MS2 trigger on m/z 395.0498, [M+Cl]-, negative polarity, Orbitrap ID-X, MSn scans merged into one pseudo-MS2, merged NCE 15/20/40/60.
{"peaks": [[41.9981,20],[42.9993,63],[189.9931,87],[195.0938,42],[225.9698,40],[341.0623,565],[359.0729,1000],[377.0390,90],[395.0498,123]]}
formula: C14H19BCl2N2O4
precursor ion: C14H19BCl3N2O4-
fragments: 359.0729 C14H18BCl2N2O4-, 341.0623 C14H16BCl2N2O3-, 42.9993 BO2-
diagnostic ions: 41.9981 = cyanate
class: Benzenoids > Benzene and substituted derivatives > Benzoic acids and derivatives
groups: amide; benzene ring; aryl chloride
smiles: CC(C)CC(NC(=O)CNC(=O)c1cc(Cl)ccc1Cl)B(O)O
name: Ixazomib
